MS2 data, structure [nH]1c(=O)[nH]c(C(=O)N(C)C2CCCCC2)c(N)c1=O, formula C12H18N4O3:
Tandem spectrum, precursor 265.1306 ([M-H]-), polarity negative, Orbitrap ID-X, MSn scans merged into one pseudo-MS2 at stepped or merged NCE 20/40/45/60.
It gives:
41.9982 259 <CNO-> / 53.9983 31 <C2NO-> / 65.0140 25 <C3HN2-> / 81.9933 100 / 82.0171 35 <C3H2N2O-> / 83.0249 82 <C3H3N2O-> / 109.0040 52 <C4HN2O2-> / 126.0307 20 <C4H4N3O2-> / 140.0462 26 <C5H6N3O2-> / 222.1247 350 <C11H16N3O2-> / 265.1303 999 <C12H17N4O3->
